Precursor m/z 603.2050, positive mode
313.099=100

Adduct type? [2M+Na]+. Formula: C15H18N2O2S. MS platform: Bruker timsTOF Pro 2. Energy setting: 20 eV. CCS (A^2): 244.0.
